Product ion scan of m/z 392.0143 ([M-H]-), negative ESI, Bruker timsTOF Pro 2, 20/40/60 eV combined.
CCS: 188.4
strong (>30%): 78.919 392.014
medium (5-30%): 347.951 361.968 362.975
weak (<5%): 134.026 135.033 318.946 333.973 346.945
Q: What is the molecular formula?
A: C17H16BrNO5
Q: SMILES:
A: CCOc1c(Br)cc(C(=O)Nc2ccc3c(c2)OCO3)cc1OC
Q: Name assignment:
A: N-(1,3-dioxaindan-5-yl)-3-bromo-4-ethoxy-5-methoxybenzamide
